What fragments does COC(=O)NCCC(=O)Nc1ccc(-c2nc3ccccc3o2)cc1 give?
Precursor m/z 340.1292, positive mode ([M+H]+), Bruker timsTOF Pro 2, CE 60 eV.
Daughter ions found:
Mz=211.087 h=999 id=C13H11N2O+
Mz=118.053 h=552
Mz=212.081 h=255
Mz=166.065 h=144 id=C12H8N+
Mz=183.092 h=122 id=C12H11N2+
Mz=194.060 h=120 id=C13H8NO+
Mz=183.068 h=120
Mz=182.085 h=117 id=C12H10N2+
